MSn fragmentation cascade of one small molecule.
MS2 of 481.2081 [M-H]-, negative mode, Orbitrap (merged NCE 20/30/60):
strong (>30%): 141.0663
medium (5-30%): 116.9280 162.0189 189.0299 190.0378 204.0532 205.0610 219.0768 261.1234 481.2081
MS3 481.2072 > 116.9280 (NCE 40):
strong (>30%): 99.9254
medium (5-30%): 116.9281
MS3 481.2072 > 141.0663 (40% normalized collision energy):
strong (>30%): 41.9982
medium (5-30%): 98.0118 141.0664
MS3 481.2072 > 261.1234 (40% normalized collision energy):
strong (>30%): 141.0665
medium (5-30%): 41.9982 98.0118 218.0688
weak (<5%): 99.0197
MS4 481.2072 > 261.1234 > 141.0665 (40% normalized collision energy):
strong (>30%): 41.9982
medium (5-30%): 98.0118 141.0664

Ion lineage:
C25H29N4O6- -(C19H20N2O4)-> C6H9N2O2-
C25H29N4O6- -(C11H12N2O3)-> C14H17N2O3- -(C8H8O)-> C6H9N2O2-
Q: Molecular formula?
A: C25H30N4O6
Q: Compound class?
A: Amino acids, peptides, and analogues
Q: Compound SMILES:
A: COc1cc2ncn(CC(=O)NC(C(=O)NCCc3ccc(O)cc3)C(C)C)c(=O)c2cc1OC
